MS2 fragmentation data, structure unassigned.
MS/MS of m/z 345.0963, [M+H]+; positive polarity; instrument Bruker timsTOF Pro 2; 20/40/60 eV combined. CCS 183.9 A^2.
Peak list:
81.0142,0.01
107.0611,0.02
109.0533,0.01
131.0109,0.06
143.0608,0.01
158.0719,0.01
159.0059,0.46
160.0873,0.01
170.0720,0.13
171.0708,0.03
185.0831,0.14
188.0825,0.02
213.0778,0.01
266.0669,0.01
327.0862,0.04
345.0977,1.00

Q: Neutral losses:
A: H2O (water) to 327.0862
Q: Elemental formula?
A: C17H11F3N4O
Q: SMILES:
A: O=C(Nc1ccc(Nc2ncccn2)cc1)c1c(F)cc(F)cc1F
